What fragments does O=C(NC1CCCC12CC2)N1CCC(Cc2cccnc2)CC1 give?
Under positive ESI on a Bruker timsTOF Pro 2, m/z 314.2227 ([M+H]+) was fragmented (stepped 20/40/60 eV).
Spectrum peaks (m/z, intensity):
mz:
92.051,95.087,106.066,117.058,118.066,130.066,132.082,146.097,160.113,203.119,220.145,314.224
abundance:
16,16,4,3,6,4,6,7,6,100,44,22
assignment:
C6H6N+,C7H11+,C7H8N+,C8H7N+,C8H8N+,C9H8N+,C9H10N+,C10H12N+,C11H14N+,C12H15N2O+,C12H18N3O+,C19H28N3O+
Ion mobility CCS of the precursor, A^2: 181.2
